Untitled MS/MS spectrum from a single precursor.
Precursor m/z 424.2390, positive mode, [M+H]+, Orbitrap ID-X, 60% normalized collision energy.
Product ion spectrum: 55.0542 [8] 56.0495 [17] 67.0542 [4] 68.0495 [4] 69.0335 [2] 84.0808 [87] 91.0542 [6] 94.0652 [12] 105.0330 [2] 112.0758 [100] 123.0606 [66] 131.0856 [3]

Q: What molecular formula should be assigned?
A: C25H30FN3O2
Q: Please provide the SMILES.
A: Cc1ccc(CNC(=O)C2CCN(C(=O)NC3CC(c4ccccc4)C3)CC2)cc1F
